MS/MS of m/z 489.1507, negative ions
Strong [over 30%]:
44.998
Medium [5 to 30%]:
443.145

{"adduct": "[M+HCOO]-", "formula": "C21H19F3N6O2", "fragments": "443.145 C21H18F3N6O2-", "groups": "amide; pyridine; pyrrolidine; pyrimidine; trifluoromethyl", "smiles": "O=C(Cn1cnc2ncccc2c1=O)N1CC2CN(c3ccc(C(F)(F)F)cn3)CC2C1", "instrument": "Orbitrap ID-X", "collision_energy": "NCE 20"}
